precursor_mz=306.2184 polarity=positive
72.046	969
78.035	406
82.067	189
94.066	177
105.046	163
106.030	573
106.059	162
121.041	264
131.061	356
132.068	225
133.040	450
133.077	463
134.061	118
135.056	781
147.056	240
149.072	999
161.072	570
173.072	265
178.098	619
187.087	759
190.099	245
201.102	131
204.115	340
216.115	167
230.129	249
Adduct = [M+H]+
Candidate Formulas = C14H28FN3O3 (-1.1 ppm), C17H27N3O2 (+2.6 ppm), C15H32NO3P (-2.8 ppm); 9 CHNOPSFCl formulas within 10 ppm
Formula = C17H27N3O2
Precursor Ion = C17H28N3O2+
Fragments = 187.087 C11H11N2O+; 178.098 C9H12N3O+; 149.072 C8H9N2O+; 135.056 C7H7N2O+; 72.046 C3H6NO+
Smiles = CN(C)C(=O)c1ccc(N2CCC(C(C)(C)C)C(O)C2)nc1
Instrument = Bruker timsTOF Pro 2
Collision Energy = 60 eV
Ccs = 179.7
